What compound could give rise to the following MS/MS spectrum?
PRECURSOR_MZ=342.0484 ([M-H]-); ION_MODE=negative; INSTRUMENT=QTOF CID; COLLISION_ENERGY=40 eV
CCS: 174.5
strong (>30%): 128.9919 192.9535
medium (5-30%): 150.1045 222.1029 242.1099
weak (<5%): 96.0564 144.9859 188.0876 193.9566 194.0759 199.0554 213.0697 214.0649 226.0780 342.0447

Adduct [M-H]- -> M = 342.0484 + 1.0073 = 343.0557 Da
Accurate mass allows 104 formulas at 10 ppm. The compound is C14H15ClFN3O2S (-0.2 ppm, 8 rings plus double bonds).
Fragments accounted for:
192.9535 C6H3ClFO2S-, loss of C8H11N3
128.9919 C6H3ClF-, loss of C8H11N3O2S
96.0564 C4H6N3-, loss of C10H8ClFO2S
Likely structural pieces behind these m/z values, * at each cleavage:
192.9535 *S(=O)(=O)c1ccc(F)c(Cl)c1
128.9919 *c1ccc(F)c(Cl)c1
Result: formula C14H15ClFN3O2S, SMILES O=S(=O)(Cc1nnc2n1CCCCC2)c1ccc(F)c(Cl)c1
